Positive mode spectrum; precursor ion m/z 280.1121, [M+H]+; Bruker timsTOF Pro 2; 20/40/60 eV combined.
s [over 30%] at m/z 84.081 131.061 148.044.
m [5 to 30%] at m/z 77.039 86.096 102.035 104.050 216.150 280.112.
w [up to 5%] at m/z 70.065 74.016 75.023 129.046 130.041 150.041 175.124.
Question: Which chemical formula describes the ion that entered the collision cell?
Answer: C13H18N3O2S+
Question: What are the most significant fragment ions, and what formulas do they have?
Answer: 148.044 C5H10NO2S+; 131.061 C8H7N2+; 104.050 C7H6N+; 102.035 C7H4N+; 84.081 C5H10N+
Question: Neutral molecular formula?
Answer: C13H17N3O2S
Question: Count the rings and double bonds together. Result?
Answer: 7
Question: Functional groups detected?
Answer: aniline nitrogen, nitrile, sulfonamide, benzene ring, piperidine
Question: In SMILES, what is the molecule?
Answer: CN(c1cccc(C#N)c1)S(=O)(=O)N1CCCCC1
